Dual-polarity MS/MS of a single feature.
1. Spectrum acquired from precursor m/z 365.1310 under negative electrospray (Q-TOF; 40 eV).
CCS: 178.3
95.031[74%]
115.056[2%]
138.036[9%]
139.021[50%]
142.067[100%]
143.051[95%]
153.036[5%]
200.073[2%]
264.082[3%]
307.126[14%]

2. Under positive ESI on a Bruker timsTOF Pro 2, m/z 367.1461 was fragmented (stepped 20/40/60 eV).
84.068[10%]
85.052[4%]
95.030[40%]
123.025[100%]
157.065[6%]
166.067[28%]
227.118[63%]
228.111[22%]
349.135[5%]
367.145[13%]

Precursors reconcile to 366.1383 from 365.1310 as [M-H]-, 366.1388 from 367.1461 as [M+H]+.
Question: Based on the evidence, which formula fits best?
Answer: C21H19FN2O3
Question: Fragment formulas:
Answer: from the [M+H]+ precursor, 227.118 C14H15N2O+, 166.067 C9H9FNO+, 123.025 C7H4FO+, 95.030 C6H4F+, 84.068 C4H8N2+
Question: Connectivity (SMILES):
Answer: O=C(COc1ccc2ccccc2c1)NCCNC(=O)c1ccc(F)cc1
